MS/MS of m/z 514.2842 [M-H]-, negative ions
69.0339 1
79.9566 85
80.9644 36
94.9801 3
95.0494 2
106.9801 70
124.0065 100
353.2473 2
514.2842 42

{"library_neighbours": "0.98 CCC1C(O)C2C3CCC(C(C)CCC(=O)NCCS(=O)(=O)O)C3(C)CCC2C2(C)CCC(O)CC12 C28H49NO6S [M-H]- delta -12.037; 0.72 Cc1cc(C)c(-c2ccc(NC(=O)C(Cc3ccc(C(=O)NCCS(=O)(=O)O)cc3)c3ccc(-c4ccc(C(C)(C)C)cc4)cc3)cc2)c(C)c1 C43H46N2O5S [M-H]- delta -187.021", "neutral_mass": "515.2917", "candidate_formulas": "C26H45NO7S (-0.4 ppm), C23H45F3N3O2PS (-1.4 ppm), C24H42ClF4N3O2 (+2.5 ppm), C30H45NO2S2 (+4.5 ppm), C27H41ClF3N3O (+4.8 ppm); 72 CHNOPSFCl formulas within 5 ppm", "formula": "C26H45NO7S", "precursor_ion": "C26H44NO7S-", "class": "Lipids and lipid-like molecules / Steroids and steroid derivatives", "np_class": "Terpenoids > Steroids", "smiles": "CC(CCC(=O)NCCS(=O)(=O)O)C1CCC2C3C(O)CC4CC(O)CCC4(C)C3CC(O)C12C", "name": "Taurocholic acid", "instrument": "Orbitrap ID-X", "collision_energy": "NCE 75%"}
